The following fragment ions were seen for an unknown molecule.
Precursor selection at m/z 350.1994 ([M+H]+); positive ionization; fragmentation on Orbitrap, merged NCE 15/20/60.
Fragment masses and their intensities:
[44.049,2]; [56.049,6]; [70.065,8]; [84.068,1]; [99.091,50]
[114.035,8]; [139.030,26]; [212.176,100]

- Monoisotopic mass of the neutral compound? 349.1914
- Give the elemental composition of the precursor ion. C17H25FN5O2+
- What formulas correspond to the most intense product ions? 212.176 C11H22N3O+; 139.030 C6H4FN2O+; 99.091 C5H11N2+
- State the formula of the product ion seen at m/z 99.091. C5H11N2+
- The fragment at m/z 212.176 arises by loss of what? C6H3FN2O
- Best-fit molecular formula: C17H24FN5O2
- how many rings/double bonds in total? 8
- Identify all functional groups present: amide; tertiary amine; urea; pyridine; piperidine; piperazine; aryl fluoride
- Annotation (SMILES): O=C(CN1CCN(C(=O)Nc2ccc(F)cn2)CC1)N1CCCCC1
